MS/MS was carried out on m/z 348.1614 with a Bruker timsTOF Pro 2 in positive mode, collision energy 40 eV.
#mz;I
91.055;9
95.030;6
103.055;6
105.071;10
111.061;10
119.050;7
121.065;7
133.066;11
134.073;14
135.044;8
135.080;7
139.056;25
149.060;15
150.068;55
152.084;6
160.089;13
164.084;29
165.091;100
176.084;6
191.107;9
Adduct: [M+H]+
Formula: C19H22FNO4
Smiles: COc1ccc(CCNC(=O)C(C)Oc2ccc(F)cc2)cc1OC
Name: N-[2-(3,4-dimethoxyphenyl)ethyl]-2-(4-fluorophenoxy)propanamide
